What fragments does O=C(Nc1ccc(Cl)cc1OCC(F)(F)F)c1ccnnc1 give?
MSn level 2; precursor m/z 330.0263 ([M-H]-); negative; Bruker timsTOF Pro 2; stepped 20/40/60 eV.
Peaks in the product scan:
167.9860 100 C7H3ClNO2-
330.0265 100 C13H8ClF3N3O2-
247.0157 26
183.9973 16 C8H4ClFNO-
310.0207 15 C13H7ClF2N3O2-
230.0129 15 C11H5ClN3O-
132.0086 12 C7H2NO2-
99.0068 10 C2H2F3O-
CCS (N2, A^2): 165.4
